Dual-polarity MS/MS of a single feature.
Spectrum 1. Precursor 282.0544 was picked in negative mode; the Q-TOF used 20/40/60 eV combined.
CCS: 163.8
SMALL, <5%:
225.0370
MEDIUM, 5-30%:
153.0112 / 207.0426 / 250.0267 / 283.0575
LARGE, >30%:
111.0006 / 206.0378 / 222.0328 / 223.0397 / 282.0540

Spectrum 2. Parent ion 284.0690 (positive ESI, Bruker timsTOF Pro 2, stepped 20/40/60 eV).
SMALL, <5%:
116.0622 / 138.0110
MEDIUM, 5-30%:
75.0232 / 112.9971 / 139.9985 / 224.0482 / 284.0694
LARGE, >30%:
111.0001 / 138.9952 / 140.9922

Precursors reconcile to 283.0617 from 282.0544 as [M-H]-, 283.0617 from 284.0690 as [M+H]+.
Composition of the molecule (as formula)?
C13H14ClNO4
Assign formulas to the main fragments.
from the [M-H]- precursor, 250.0267 C12H9ClNO3-, 222.0328 C11H9ClNO2-, 206.0378 C11H9ClNO-, 111.0006 C6H4Cl-
What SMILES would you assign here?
COC(=O)C1(NC(=O)c2ccc(Cl)cc2)CCOC1
